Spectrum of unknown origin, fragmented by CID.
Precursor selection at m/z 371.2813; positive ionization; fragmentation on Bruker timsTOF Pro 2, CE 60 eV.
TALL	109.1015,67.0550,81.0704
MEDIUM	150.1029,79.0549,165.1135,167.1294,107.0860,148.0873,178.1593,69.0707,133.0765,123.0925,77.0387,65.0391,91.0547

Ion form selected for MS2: [M+H]+. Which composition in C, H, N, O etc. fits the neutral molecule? C22H34N4O. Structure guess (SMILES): O=C(Nc1c[nH]nc1C1CCCN(CC23CCC(CC2)C3)C1)C1CCCC1.
